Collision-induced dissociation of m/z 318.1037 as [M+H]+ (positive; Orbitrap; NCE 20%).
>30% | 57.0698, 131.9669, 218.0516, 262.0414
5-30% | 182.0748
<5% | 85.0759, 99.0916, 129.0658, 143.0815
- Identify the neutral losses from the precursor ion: C4H8 (butene) to 262.0414, C5H8O2 (C5H8O2 (Boc group as isobutene + CO2)) to 218.0516
- Composition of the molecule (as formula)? C13H20ClN3O2S
- Contained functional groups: tertiary amine; carbamate; piperazine; thiazole; aryl chloride
- Resolved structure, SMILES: CC(C)(C)OC(=O)N1CCN(Cc2cnc(Cl)s2)CC1
